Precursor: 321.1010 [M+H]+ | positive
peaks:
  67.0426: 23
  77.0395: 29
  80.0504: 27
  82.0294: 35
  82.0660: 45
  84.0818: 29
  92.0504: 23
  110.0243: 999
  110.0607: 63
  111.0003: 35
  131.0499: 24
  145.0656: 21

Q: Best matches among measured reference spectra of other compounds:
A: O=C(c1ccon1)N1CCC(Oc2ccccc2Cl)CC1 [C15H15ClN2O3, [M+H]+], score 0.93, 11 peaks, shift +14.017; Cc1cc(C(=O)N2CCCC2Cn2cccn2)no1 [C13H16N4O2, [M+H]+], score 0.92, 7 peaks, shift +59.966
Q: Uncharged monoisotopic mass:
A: 320.0928
Q: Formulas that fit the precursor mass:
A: C8H19Cl2FN6O2 (+2.1 ppm), C16H17ClN2O3 (+3.0 ppm), C10H19ClF2N2O5 (-4.2 ppm), C14H14ClFN6 (-4.8 ppm), C12H15F3N4OS (+5.8 ppm); 75 CHNOPSFCl formulas within 10 ppm
Q: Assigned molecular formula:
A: C16H17ClN2O3
Q: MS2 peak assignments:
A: 110.0607 C6H8NO+, 110.0243 C5H4NO2+, 82.0660 C5H8N+
Q: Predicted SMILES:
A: c1(C(=O)N2CCC(Oc3ccccc3Cl)CC2)cc(C)on1
Q: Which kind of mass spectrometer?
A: Bruker timsTOF Pro 2
Q: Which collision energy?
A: 60 eV
Q: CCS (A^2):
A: 172.9
